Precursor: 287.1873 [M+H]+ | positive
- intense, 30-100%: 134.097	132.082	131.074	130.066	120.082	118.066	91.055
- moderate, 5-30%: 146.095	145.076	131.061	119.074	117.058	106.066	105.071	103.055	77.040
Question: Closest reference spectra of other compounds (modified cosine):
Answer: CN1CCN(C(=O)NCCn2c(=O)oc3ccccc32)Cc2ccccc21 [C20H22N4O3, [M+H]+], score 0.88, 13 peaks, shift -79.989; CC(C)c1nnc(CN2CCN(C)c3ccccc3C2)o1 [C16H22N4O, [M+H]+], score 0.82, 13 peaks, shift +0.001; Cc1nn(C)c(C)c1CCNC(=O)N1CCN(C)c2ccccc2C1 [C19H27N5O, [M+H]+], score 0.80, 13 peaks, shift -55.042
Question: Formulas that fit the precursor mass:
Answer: C16H22N4O (+2.3 ppm), C11H22F4N4 (+6.9 ppm), C9H19FN10 (+7.7 ppm), C13H26N4OS (-9.5 ppm); 11 CHNOPSFCl formulas within 10 ppm
Question: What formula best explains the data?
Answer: C16H22N4O
Question: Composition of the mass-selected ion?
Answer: C16H23N4O+
Question: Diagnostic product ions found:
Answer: 91.055 = benzyl/tropylium
Question: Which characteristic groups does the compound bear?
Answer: secondary amine, aniline nitrogen, urea, benzene ring, piperidine, pyrrolidine
Question: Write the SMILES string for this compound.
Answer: CN1CCN(C(=O)NC2C3CNCC32)Cc2ccccc21
Question: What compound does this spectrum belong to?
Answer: N-[(1R,5S,6R)-3-azabicyclo[3.1.0]hexan-6-yl]-1-methyl-2,3,4,5-tetrahydro-1H-1,4-benzodiazepine-4-carboxamide
Question: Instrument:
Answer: Bruker timsTOF Pro 2
Question: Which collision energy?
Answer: 60 eV
Question: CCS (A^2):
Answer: 169.5
